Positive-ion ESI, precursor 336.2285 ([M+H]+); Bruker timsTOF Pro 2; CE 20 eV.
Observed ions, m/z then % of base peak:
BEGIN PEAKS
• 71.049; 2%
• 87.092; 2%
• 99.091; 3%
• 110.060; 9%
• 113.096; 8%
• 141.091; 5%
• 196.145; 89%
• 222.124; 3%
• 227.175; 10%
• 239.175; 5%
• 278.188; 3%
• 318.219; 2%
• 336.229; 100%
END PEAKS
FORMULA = C18H29N3O3
SMILES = C1COC(CC)C(C(=O)N2CCN(Cc3nc(C)c(C)o3)CC2)C1
